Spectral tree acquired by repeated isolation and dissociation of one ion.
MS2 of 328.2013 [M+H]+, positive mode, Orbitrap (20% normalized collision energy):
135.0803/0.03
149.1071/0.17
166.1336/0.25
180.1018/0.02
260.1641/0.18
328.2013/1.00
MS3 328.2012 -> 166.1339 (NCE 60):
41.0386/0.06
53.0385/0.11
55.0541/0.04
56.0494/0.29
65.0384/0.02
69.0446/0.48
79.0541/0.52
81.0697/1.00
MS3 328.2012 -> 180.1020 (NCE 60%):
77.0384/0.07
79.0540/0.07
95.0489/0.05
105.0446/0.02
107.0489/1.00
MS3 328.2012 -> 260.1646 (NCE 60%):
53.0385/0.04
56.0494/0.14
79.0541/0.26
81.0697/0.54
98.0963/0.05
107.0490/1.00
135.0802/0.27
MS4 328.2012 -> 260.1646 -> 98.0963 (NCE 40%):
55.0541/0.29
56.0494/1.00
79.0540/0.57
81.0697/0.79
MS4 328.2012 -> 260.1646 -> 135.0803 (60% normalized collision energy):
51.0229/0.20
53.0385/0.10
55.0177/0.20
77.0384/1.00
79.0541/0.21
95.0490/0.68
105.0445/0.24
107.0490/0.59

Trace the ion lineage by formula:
C19H26N3O2+ -(C10H10O2)-> C9H16N3+
C19H26N3O2+ -(C9H12N2)-> C10H14NO2+
C19H26N3O2+ -(C3H4N2)-> C16H22NO2+ -(C10H10O2)-> C6H12N+
C19H26N3O2+ -(C3H4N2)-> C16H22NO2+ -(C7H11NO)-> C9H11O+
1. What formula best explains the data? C19H25N3O2
2. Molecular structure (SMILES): CCOc1ccc(CC(=O)NC2CCC(n3cccn3)CC2)cc1
